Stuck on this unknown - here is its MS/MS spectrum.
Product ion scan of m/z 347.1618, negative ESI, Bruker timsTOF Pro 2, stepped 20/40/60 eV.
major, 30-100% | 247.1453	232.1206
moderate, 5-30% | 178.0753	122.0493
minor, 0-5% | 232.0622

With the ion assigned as [M-H]-, the free molecule has mass 347.1618 + 1.0073 = 348.1691.
Formula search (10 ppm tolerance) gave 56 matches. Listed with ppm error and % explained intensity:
C18H24N2O5 +1.6 ppm, 100%
C16H26F2N2O2S +2.2 ppm, 100%
C19H20N6O -2.2 ppm, 100%
C17H25N4O2P -7.0 ppm, 100%
No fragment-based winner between C18H24N2O5 and C19H20N6O; C18H24N2O5 is assigned (+1.6 ppm, RDBE 8).
Fragment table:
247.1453 C14H19N2O2-, loss of C4H4O3
178.0753 C9H10N2O2-, loss of C9H13O3
Putative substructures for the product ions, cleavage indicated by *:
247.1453 *Nc1ccc(OC)c(NC(=O)C2CCCCC2)c1
The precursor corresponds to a C18H24N2O5 species with structure COc1ccc(NC(=O)C(C)C(=O)O)cc1NC(=O)C1CCCCC1.
The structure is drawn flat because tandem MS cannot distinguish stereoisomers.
